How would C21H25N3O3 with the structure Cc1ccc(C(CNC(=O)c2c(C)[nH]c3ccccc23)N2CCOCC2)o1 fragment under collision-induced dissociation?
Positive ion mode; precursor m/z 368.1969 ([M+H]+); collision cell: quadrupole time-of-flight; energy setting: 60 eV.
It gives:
77.0396	2.7 [C6H5+]
82.0661	2.6 [C5H8N+]
103.0549	6.2
130.0657	27.8 [C9H8N+]
158.0610	100.0 [C10H8NO+]
Collision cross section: 190.9
